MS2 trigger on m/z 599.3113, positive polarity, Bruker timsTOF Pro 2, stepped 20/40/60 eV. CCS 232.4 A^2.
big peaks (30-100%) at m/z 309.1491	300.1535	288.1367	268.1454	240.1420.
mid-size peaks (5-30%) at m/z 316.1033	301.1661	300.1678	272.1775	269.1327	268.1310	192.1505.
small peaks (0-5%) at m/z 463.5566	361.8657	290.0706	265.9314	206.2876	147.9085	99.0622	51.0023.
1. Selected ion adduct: [2M+H]+
2. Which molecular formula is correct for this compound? C18H21NO3
3. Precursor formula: C36H43N2O6+
4. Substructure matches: amide; methoxy; benzene ring
5. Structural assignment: COc1ccccc1CCNC(=O)C(OC)c1ccccc1
